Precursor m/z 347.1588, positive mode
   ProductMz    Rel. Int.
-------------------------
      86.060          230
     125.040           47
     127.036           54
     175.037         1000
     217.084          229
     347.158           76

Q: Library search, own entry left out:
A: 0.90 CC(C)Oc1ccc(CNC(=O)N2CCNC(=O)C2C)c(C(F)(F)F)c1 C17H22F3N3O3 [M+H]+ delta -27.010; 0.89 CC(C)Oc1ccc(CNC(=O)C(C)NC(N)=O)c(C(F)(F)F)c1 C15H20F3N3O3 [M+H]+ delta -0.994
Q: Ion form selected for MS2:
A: [M+H]+
Q: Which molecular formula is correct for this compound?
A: C16H21F3N2O3
Q: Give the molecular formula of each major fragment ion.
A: 217.084 C11H12F3O+; 175.037 C8H6F3O+; 127.036 C7H5F2+; 86.060 C4H8NO+
Q: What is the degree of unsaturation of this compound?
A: 6
Q: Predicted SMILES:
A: CC(C)Oc1ccc(CNC(=O)C2COCCN2)c(C(F)(F)F)c1
Q: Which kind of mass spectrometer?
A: Bruker timsTOF Pro 2
Q: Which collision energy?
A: stepped 20/40/60 eV
Q: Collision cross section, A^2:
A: 187.7
